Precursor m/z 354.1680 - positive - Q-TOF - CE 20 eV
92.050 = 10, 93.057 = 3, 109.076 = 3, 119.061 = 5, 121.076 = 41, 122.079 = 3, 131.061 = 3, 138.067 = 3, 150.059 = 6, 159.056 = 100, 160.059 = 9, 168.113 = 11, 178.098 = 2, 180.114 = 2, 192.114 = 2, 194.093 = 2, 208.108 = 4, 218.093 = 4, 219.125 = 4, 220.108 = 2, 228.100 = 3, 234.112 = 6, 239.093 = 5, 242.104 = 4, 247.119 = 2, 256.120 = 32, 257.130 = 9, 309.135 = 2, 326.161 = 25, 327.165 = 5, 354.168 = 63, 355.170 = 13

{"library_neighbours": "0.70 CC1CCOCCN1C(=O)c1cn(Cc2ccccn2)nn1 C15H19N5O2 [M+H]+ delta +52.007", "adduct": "[M+H]+", "candidate_formulas": "C10H24F4N5O2P (+1.0 ppm), C17H19N7O2 (+2.0 ppm), C9H23F4N7OS (-3.9 ppm), C11H21F2N7O4 (-4.5 ppm), C25H20FN (+7.8 ppm); 52 CHNOPSFCl formulas within 10 ppm", "formula": "C17H19N7O2", "fragments": "242.104 C12H12N5O+; 168.113 C8H14N3O+; 159.056 C9H7N2O+; 138.067 C6H8N3O+; 121.076 C7H9N2+; 119.061 C7H7N2+; 92.050 C6H6N+", "rdbe": "12", "smiles": "O=C(Nc1cnn(CC2CCCO2)c1)c1cn(Cc2ccccn2)nn1"}
